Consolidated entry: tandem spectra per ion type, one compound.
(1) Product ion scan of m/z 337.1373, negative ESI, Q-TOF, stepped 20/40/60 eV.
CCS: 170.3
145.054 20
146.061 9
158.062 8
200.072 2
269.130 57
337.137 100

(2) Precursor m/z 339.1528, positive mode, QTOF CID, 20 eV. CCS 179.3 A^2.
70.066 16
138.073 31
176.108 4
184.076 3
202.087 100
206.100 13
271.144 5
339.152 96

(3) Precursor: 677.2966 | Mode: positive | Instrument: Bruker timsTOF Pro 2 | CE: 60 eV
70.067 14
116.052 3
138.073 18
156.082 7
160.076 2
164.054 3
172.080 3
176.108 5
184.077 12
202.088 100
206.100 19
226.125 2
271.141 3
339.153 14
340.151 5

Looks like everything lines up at 338.1446 from 337.1373 as [M-H]-, 338.1455 from 339.1528 as [M+H]+, 338.1447 from 677.2966 as [2M+H]+ neutral.
Candidate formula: C17H20F2N2O3
Fragment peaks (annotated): from the [M-H]- precursor, 158.062 C7H9FNO2-; 146.061 C9H8NO-; 145.054 C9H7NO-
Common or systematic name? 5-{4-[(3S)-3-(difluoromethoxy)pyrrolidin-1-yl]-4-oxobutyl}-2,3-dihydro-1H-indol-2-one
In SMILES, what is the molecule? O=C1Cc2cc(CCCC(=O)N3CCC(OC(F)F)C3)ccc2N1
